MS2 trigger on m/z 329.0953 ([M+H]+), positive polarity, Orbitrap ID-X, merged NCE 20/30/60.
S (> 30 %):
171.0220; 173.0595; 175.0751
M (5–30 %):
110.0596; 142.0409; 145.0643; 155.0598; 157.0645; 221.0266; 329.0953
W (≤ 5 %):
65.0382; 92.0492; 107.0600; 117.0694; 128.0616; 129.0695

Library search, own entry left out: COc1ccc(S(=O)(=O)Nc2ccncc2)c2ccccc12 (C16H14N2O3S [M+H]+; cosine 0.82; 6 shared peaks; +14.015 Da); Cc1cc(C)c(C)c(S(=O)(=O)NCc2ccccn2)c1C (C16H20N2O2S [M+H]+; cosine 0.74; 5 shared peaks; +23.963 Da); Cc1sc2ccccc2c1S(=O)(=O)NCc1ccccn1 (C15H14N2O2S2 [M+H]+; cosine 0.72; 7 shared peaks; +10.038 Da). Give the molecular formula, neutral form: C17H16N2O3S. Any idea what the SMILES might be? COc1ccc(S(=O)(=O)NCc2ccccn2)c2ccccc12.
